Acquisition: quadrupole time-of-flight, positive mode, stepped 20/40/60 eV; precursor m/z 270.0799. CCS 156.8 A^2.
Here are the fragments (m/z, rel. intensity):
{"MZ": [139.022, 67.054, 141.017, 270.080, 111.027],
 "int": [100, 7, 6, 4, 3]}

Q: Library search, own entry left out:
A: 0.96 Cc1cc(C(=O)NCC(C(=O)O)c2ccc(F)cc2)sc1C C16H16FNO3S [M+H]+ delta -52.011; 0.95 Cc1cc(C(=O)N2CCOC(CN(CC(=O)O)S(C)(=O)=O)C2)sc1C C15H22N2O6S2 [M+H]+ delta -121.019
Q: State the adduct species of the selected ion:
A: [M+H]+
Q: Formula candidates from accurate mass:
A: C12H15NO4S (+1.7 ppm), C9H16FNO5S (-2.6 ppm), C14H17Cl2N (-4.4 ppm), C8H8F5N5 (+9.8 ppm); 23 CHNOPSFCl formulas within 10 ppm
Q: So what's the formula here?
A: C12H15NO4S
Q: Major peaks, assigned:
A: 141.017 C6H5O4+; 139.022 C7H7OS+
Q: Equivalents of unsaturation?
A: 6
Q: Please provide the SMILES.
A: Cc1cc(C(=O)N2CCOC(C(=O)O)C2)sc1C
